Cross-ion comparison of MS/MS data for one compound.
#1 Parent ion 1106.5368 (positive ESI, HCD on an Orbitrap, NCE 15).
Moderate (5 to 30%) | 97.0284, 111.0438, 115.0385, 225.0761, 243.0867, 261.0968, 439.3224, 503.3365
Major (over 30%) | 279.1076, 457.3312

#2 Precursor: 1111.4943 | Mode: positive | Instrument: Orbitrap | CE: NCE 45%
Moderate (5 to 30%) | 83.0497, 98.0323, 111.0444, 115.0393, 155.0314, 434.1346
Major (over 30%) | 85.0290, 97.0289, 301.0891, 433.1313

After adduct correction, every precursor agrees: 1088.5030 from 1106.5368 as [M+NH4]+; 1088.5051 from 1111.4943 as [M+Na]+.
What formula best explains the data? C52H80O24. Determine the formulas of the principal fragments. from the [M+Na]+ precursor, 433.1313 C16H26NaO12+, 301.0891 C11H18NaO8+, 155.0314 C5H8NaO4+, 97.0289 C5H5O2+, 85.0290 C4H5O2+. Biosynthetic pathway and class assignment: Terpenoids > Triterpenoids > Oleanane triterpenoids. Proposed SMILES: CC1OC(OC2C(OC(=O)C34CCC(C)(C)CC3C3=CCC5C6(C)CC(O)C(OC7OC(C(=O)O)C(O)C(O)C7O)C(C)(C(=O)O)C6CCC5(C)C3(C)CC4)OCC(O)C2O)C(O)C(O)C1OC1OCC(O)C(O)C1O. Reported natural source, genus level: Medicago.
